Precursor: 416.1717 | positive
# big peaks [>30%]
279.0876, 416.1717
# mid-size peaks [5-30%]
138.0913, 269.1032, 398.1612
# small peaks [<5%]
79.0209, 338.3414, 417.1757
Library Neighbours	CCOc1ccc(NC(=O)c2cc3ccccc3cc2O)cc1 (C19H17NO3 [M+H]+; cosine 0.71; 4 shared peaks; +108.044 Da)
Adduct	[M+H]+
Formula	C23H21N5O3
Fragments	398.1612 C23H20N5O2+; 279.0876 C15H11N4O2+; 269.1032 C14H13N4O2+; 138.0913 C8H12NO+
Neutral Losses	H2O (water) to 398.1612
Groups	amide; benzene ring; pyridine
Smiles	CCOc1ccc(NC(=O)Cc2nnc3ccc(C(=O)Nc4ccccc4)cn23)cc1
Name	3-{[(4-ETHOXYPHENYL)CARBAMOYL]METHYL}-N-PHENYL-[1,2,4]TRIAZOLO[4,3-A]PYRIDINE-6-CARBOXAMIDE
Instrument	Orbitrap ID-X
Collision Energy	20% (normalized)
